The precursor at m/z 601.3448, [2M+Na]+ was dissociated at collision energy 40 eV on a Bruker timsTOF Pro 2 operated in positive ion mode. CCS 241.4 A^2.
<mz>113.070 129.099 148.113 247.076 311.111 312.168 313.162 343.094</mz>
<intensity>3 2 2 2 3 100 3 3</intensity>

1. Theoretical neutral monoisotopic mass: 289.1790
2. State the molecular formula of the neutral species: C16H23N3O2
3. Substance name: 1-[(2-methoxy-4,6-dimethylpyridin-3-yl)methyl]-3,3-bis(prop-2-en-1-yl)urea
4. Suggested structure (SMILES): C=CCN(CC=C)C(=O)NCc1c(C)cc(C)nc1OC
